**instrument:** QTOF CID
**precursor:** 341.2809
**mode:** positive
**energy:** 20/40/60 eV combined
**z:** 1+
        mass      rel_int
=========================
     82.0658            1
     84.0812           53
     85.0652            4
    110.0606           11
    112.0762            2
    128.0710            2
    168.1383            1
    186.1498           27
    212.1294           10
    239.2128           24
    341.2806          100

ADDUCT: [M+H]+
FORMULA: C19H36N2O3
GROUPS: urea; piperidine
SMILES: CCC(CC)(CC)CNC(=O)N1CCC(OCC2CCCO2)CC1
